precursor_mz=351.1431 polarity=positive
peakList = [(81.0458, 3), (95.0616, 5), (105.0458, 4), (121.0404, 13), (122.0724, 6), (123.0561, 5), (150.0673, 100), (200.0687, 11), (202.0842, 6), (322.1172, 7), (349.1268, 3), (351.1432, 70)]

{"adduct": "[M+H]+", "neutral_mass": "350.1354", "candidate_formulas": "C12H23FN6OS2 (-0.2 ppm), C14H26F4OS2 (-0.8 ppm), C17H17F3N4O (+1.1 ppm); 75 CHNOPSFCl formulas within 10 ppm", "formula": "C17H17F3N4O", "fragments": "322.1172 C16H15F3N3O+, 202.0842 C10H11F3N+, 200.0687 C10H9F3N+, 150.0673 C7H8N3O+, 121.0404 C6H5N2O+", "smiles": "O=C(c1[nH]nc2c1CNCC2)N1CCc2cc(C(F)(F)F)ccc2C1", "instrument": "Bruker timsTOF Pro 2", "collision_energy": "20/40/60 eV combined", "ccs": "206.9"}
